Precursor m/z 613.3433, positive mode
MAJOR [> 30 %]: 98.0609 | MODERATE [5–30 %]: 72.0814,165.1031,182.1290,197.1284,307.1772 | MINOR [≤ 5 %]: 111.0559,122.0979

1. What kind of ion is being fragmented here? [2M+H]+
2. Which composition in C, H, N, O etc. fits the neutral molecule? C15H22N4O3
3. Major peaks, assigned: 307.1772 C15H23N4O3+, 197.1284 C10H17N2O2+, 182.1290 C9H16N3O+, 165.1031 C9H13N2O+, 98.0609 C5H8NO+, 72.0814 C4H10N+
4. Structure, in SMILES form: CC(C)C(NC(=O)C1CCCC(=O)N1)c1nc(C2CC2)no1
5. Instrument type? Bruker timsTOF Pro 2
6. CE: 60 eV
7. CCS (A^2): 234.7
